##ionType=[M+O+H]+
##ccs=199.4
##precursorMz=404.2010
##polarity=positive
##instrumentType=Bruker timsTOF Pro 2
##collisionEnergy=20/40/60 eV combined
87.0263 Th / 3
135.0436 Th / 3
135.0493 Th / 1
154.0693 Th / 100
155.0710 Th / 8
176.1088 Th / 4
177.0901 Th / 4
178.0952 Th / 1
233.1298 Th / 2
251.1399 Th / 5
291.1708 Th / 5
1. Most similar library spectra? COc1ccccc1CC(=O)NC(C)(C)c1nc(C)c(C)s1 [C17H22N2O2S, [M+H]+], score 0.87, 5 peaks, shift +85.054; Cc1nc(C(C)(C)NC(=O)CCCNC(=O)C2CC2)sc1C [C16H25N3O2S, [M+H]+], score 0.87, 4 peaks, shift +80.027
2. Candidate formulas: C21H29N3O2S (+2.0 ppm), C26H26FNO (-2.7 ppm), C15H31F2N3O4S (-3.9 ppm), C13H34ClN7S2 (-4.5 ppm), C16H27ClFN7O (+9.9 ppm); 70 CHNOPSFCl formulas within 10 ppm
3. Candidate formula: C21H29N3O2S
4. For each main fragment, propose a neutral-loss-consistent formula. 154.0693 C8H12NS+
5. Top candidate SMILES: COc1ccc(C2CCCN2C(=O)CNC(C)(C)c2nc(C)c(C)s2)cc1
